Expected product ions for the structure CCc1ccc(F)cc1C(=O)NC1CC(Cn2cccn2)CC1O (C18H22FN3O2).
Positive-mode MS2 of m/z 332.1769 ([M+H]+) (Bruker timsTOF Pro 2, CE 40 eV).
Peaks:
above 30% of base peak: 151.0561
5-30%: 77.0396 / 79.0550 / 103.0550 / 109.0460 / 123.0612 / 133.0458
below 5%: 69.0456 / 168.0827
Collision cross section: 179.4
